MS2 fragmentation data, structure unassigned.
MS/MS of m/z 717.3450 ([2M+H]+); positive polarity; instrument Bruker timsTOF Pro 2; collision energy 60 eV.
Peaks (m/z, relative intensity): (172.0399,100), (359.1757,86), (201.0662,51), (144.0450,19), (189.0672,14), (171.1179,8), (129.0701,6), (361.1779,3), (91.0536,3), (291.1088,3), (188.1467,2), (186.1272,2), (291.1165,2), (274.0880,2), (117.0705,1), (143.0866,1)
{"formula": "C23H22N2O2", "smiles": "O=C(c1cc2ccccc2c(=O)[nH]1)N1CC(c2ccccc2)C2CCCC21"}
